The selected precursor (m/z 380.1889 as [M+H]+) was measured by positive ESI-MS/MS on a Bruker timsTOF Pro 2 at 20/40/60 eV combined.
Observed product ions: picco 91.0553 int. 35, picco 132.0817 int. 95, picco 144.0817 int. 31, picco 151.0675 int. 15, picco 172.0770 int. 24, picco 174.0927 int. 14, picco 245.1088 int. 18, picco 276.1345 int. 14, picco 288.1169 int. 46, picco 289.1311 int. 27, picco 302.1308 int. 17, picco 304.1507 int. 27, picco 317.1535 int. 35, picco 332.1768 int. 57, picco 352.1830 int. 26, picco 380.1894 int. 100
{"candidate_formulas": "C13H24ClF2N9 (+1.3 ppm), C21H22FN5O (+2.1 ppm), C16H31ClN3O3P (+6.5 ppm); 61 CHNOPSFCl formulas within 10 ppm", "formula": "C21H22FN5O", "fragments": "317.1535 C20H19N3O+, 302.1308 C19H16N3O+, 174.0927 C11H12NO+, 172.0770 C11H10NO+, 151.0675 C8H8FN2+", "groups": "amide, aniline nitrogen, benzene ring, aryl fluoride", "smiles": "C(=O)(c1nnn(-c2ccc(C)cc2)c1C)N1CCCN(C)c2ccc(F)cc21"}
